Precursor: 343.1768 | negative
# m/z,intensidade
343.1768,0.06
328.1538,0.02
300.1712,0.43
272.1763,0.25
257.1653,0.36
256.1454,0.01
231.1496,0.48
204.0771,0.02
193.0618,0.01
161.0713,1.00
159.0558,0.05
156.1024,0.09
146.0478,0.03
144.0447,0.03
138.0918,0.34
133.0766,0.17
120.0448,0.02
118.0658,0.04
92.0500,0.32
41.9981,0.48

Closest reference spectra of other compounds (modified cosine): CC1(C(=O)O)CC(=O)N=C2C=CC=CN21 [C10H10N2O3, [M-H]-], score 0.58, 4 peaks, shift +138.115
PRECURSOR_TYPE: [M-H]-
Formulas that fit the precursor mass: C13H24F4N4O2 (+1.6 ppm), C18H24N4O3 (-2.2 ppm), C11H21FN10O2 (+2.3 ppm); 24 CHNOPSFCl formulas within 5 ppm
Neutral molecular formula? C18H24N4O3
Which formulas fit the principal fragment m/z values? 300.1712 C17H22N3O2-, 272.1763 C16H22N3O-, 257.1653 C16H21N2O-, 231.1496 C14H19N2O-, 161.0713 C9H9N2O-, 138.0918 C8H12NO-, 92.0500 C6H6N-, 41.9981 CNO-
Losses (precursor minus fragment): CHNO (isocyanic acid) to 300.1712
IHD? 9
Tentative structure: O=C(CCC1CCNCC1)Nc1cccc(C2(C)NC(=O)NC2=O)c1
Instrument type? Orbitrap ID-X
Energy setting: NCE 45
